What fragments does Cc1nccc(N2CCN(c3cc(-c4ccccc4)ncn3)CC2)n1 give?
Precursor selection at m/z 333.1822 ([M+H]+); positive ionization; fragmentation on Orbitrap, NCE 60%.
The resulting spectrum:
70.0650; 7% | 93.0445; 8% | 128.0494; 10% | 136.0867; 19% | 146.0599; 6% | 162.1025; 46% | 198.1026; 15% | 224.1183; 100%
